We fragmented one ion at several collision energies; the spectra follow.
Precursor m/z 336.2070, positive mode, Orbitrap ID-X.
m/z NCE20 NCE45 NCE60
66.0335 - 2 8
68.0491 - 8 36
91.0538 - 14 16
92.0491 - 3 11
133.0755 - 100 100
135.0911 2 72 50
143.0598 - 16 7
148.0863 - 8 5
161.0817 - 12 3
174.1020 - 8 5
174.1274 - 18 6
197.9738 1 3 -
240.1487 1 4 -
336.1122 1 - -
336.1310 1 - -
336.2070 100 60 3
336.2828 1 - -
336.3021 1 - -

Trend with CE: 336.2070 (C21H26N3O+) dominant early, 133.0755 (C8H9N2+) dominant late.
{"adduct": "[M+H]+", "fragments": "174.1274 C12H16N+, 143.0598 C9H7N2+, 135.0911 C8H11N2+, 133.0755 C8H9N2+, 92.0491 C6H6N+, 91.0538 C7H7+, 68.0491 C4H6N+", "formula": "C21H25N3O", "smiles": "Cc1cc(C(=O)N2CCC(Cc3ccccc3)CC2)nc(C2CC2)n1"}
